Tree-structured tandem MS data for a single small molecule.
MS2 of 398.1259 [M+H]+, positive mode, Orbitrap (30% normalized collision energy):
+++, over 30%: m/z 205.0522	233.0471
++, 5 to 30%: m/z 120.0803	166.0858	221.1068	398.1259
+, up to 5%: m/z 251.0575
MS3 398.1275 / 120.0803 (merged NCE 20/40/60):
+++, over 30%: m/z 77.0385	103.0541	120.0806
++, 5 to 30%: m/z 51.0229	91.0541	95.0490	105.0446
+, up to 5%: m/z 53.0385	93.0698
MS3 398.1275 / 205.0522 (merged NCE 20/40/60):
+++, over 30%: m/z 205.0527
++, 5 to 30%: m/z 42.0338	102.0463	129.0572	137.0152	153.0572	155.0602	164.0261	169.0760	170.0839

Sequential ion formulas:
C21H21ClN3O3+, minus C13H11ClN2O3 gives C8H10N+
C21H21ClN3O3+, minus C10H11NO3 gives C11H10ClN2+
Formula: C21H20ClN3O3
Smiles: Cc1[nH]nc(-c2ccc(Cl)cc2)c1CC(=O)NC(Cc1ccccc1)C(=O)O
